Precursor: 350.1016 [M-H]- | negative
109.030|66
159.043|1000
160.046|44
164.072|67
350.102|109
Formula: C18H16F3NO3
Fragments: 164.072 C9H10NO2-; 159.043 C8H6F3-; 109.030 C6H5O2-
Groups: amide; benzene ring; trifluoromethyl
Smiles: O=C(Cc1cccc(C(F)(F)F)c1)NCC1COc2ccccc2O1
Instrument: Bruker timsTOF Pro 2
Collision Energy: 20 eV
Ccs: 183.2
